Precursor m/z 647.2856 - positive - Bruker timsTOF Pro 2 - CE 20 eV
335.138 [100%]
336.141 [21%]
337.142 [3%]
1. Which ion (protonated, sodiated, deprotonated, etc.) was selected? [2M+Na]+
2. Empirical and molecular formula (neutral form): C18H20N2O3
3. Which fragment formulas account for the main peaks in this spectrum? 335.138 C18H20N2NaO3+
